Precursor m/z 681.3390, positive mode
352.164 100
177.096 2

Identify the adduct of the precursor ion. [2M+Na]+. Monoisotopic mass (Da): 329.1739. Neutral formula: C18H23N3O3. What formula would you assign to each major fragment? 352.164 C18H23N3NaO3+. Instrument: Bruker timsTOF Pro 2. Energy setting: 60 eV. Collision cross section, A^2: 268.4.
